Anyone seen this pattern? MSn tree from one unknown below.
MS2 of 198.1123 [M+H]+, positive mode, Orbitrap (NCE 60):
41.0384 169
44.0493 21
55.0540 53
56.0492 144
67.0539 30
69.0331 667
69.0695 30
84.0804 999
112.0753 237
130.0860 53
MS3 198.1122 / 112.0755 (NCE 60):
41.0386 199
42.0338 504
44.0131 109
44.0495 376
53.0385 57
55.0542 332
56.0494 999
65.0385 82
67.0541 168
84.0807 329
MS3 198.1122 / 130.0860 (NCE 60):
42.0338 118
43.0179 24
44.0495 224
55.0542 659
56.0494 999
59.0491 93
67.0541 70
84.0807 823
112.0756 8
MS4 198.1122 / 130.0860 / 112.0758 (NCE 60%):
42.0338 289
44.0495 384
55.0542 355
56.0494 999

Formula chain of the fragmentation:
C10H16NO3+, minus C4H6O2 gives C6H10NO+
C10H16NO3+, minus C4H4O gives C6H12NO2+, minus H2O gives C6H10NO+
Formula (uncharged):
C10H15NO3
What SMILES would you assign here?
O=C(O)C1CCCN(C(=O)C2CC2)C1
